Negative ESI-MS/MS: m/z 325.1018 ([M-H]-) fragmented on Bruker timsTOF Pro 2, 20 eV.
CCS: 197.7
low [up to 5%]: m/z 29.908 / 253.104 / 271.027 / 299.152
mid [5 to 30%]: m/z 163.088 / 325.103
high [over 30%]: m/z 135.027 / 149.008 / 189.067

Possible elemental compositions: C18H18N2O2S (+0.5 ppm), C7H18ClF3N6O3 (+3.0 ppm), C13H13F3N6O (-3.7 ppm), C20H19ClO2 (+5.3 ppm), C11H15FN8OS (+5.3 ppm); 64 CHNOPSFCl formulas within 10 ppm. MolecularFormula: C18H18N2O2S. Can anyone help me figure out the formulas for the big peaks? 189.067 C10H9N2O2-, 163.088 C9H11N2O-, 149.008 C8H5OS-, 135.027 C8H7S-. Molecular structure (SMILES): CCC(=O)Nc1ccc(NC(=O)C2CSc3ccccc32)cc1.
